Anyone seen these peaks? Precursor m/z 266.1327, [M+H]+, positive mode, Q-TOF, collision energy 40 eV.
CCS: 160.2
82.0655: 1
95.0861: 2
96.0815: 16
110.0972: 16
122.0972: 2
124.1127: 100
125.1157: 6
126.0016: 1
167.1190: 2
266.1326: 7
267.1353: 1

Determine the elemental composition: C13H19N3OS
Which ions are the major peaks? 124.1127 C8H14N+; 110.0972 C7H12N+; 96.0815 C6H10N+
Structure, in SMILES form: Cc1cc(C(=O)NCC23CCCN2CCC3)ns1
Give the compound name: N-[(hexahydro-1H-pyrrolizin-7a-yl)methyl]-5-methyl-1,2-thiazole-3-carboxamide
